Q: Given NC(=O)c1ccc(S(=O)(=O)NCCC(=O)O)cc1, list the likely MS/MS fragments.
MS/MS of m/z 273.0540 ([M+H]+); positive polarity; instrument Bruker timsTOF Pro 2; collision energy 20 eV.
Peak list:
Strong [above 30% of base peak] at m/z 184.006; 213.033.
Medium [5-30%] at m/z 120.045.
CCS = 217.8
